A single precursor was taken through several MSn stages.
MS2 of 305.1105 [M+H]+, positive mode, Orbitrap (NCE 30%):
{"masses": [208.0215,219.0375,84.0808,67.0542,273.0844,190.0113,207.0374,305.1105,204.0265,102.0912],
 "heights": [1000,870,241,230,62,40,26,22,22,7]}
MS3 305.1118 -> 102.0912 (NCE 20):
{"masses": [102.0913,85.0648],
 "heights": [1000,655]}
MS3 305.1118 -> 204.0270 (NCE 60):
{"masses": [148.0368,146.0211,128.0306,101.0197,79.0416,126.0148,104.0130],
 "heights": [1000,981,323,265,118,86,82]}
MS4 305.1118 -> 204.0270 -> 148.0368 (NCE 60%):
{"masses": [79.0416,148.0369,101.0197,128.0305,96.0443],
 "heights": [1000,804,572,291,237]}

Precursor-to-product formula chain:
C13H16F3N2O3+ -(C8H4F3NO2)-> C5H12NO+
C13H16F3N2O3+ -(C5H11NO)-> C8H5F3NO2+ -(C2O2)-> C6H5F3N+
Formula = C13H15F3N2O3
Smiles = COC1CCN(C(=O)c2cc(C(F)(F)F)c[nH]c2=O)CC1
